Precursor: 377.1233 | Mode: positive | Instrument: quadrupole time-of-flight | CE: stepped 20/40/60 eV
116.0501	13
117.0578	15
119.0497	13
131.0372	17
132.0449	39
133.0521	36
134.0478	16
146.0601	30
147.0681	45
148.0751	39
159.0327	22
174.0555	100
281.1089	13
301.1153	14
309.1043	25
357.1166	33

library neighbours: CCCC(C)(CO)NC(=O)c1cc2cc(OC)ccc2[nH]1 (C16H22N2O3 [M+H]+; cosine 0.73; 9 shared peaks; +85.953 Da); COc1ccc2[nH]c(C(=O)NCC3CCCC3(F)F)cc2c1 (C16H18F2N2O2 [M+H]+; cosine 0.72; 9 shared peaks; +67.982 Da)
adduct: [M+H]+
formula: C18H15F3N4O2
neutral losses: FH (hydrogen fluoride) to 357.1166
smiles: COc1cccc(-n2cc(C(=O)NCC(F)(F)c3cccc(F)c3)nn2)c1
